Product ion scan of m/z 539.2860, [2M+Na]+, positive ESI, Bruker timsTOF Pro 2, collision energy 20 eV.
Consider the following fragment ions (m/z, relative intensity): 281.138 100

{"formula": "C14H18N4O"}
